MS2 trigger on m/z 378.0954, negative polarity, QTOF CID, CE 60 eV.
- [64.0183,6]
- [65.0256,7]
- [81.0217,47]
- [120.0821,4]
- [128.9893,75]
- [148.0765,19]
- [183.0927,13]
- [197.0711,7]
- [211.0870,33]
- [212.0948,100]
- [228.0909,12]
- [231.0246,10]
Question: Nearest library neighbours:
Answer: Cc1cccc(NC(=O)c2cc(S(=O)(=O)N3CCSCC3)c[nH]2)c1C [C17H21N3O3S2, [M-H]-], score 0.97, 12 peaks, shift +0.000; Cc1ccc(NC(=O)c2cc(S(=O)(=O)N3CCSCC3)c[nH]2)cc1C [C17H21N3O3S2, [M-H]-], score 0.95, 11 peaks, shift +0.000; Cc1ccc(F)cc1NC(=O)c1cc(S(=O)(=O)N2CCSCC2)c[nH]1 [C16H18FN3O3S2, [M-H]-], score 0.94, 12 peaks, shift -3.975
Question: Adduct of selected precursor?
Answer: [M-H]-
Question: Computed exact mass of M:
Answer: 379.1024
Question: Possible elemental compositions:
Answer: C9H23ClFN7O2S2 (-0.1 ppm), C17H21N3O3S2 (+0.6 ppm), C11H18ClN7O6 (+5.2 ppm); 131 CHNOPSFCl formulas within 10 ppm
Question: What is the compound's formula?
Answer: C17H21N3O3S2
Question: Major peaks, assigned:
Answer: 212.0948 C13H12N2O-, 211.0870 C13H11N2O-, 128.9893 C4H3NO2S-
Question: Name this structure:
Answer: N-(2,5-dimethylphenyl)-4-(thiomorpholine-4-sulfonyl)-1H-pyrrole-2-carboxamide
Question: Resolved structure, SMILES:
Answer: Cc1ccc(C)c(NC(=O)c2cc(S(=O)(=O)N3CCSCC3)c[nH]2)c1
